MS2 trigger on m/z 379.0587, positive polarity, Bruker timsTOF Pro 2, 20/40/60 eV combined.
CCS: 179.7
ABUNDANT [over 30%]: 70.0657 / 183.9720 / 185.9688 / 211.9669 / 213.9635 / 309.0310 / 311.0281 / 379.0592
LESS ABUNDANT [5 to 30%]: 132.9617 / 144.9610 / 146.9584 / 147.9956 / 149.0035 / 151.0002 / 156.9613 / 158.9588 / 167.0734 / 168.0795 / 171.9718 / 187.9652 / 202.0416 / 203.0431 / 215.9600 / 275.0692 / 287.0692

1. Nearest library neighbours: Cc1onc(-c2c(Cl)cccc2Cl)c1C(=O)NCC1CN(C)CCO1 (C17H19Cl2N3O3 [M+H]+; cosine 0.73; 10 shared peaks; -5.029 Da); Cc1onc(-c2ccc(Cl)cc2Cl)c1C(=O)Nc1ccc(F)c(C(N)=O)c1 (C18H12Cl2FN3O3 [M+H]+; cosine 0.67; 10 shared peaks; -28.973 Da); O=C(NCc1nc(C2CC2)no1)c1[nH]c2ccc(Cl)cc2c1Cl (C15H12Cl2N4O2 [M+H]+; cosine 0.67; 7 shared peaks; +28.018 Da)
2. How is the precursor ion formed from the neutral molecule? [M+H]+
3. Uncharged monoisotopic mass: 378.0511
4. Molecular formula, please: C14H12Cl2N8O
5. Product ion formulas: 309.0310 C13H11Cl2N4O+; 275.0692 C13H12ClN4O+; 203.0431 C6H3N8O+; 144.9610 C6H3Cl2+; 70.0657 C4H8N+
6. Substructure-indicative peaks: 70.0657 = pyrrolinium (proline/pyrrolidine immonium)
7. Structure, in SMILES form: O=C(c1cnnn1-c1cccc(Cl)c1Cl)N1CCCC1c1nnn[nH]1
